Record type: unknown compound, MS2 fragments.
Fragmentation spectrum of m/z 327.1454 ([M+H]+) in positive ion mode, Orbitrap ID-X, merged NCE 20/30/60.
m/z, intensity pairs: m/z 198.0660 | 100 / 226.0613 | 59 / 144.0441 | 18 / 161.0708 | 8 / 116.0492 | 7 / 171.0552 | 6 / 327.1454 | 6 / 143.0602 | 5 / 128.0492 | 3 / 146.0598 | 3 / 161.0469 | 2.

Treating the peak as [M+H]+ leaves a neutral of 327.1454 - 1.0073 = 326.1381 Da.
Mass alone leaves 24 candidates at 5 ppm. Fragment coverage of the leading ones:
C9H20ClFN8O2 -0.2 ppm, 79%
C17H18N4O3 +0.7 ppm, 100%
C9H22N6O5S +2.7 ppm, 78%
Best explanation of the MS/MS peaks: C17H18N4O3 (+0.7 ppm, RDBE 11).
Assigned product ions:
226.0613 C12H8N3O2+, loss of C5H11NO
198.0660 C11H8N3O+, loss of C6H11NO2
171.0552 C10H7N2O+, loss of C7H12N2O2
143.0602 C9H7N2+, loss of C8H12N2O3
128.0492 C9H6N+, loss of C8H13N3O3
116.0492 C8H6N+, loss of C9H13N3O3
Record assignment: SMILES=O=C(Cn1c(-c2nnco2)cc2ccccc21)NCC1CCCO1; formula=C17H18N4O3
